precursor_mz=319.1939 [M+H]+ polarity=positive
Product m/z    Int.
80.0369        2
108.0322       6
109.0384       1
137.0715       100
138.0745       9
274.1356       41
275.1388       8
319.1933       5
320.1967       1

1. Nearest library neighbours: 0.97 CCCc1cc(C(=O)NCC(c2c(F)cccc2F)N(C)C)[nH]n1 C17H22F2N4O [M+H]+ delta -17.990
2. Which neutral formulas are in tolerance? C17H23FN4O (+3.2 ppm), C11H25F3N4O3 (-3.9 ppm), C16H27FO5 (+7.5 ppm); 18 CHNOPSFCl formulas within 10 ppm
3. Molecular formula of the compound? C17H23FN4O
4. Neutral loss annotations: C2H7N (dimethylamine or ethylamine) to 274.1356
5. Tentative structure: CCCc1cc(C(=O)NCC(c2cccc(F)c2)N(C)C)n[nH]1
6. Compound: N-[2-(dimethylamino)-2-(3-fluorophenyl)ethyl]-3-propyl-1H-pyrazole-5-carboxamide
7. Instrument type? Bruker timsTOF Pro 2
8. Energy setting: 20/40/60 eV combined
9. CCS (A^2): 181.7
